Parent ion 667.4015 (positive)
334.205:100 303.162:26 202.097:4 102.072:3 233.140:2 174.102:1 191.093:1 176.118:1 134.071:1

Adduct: [2M+H]+
Formula: C17H24FN5O
Fragments: 102.072 C5H9FN+
Rdbe: 8
Smiles: CNCC1CC(F)CN1C(=O)c1cc(C)nc2c1cnn2C(C)C
Instrument: Bruker timsTOF Pro 2
Collision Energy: 20/40/60 eV combined
Ccs: 257.4
